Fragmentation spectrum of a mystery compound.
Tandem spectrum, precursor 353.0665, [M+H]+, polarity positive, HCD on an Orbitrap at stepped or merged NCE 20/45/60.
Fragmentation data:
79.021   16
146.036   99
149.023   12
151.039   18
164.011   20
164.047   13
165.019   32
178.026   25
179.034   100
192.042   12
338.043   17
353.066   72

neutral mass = 352.0583
precursor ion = C19H13O7+
fragments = 179.034 C9H7O4+; 165.019 C8H5O4+; 146.036 C9H6O2+
formula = C19H12O7
rdbe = 14
class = Phenylpropanoids and polyketides > Coumarins and derivatives > Hydroxycoumarins
np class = Shikimates and Phenylpropanoids > Coumarins
groups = phenol, methoxy, benzene ring
smiles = COc1cc2cc(Oc3ccc4ccc(=O)oc4c3)c(=O)oc2cc1O
name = Daphnoretin
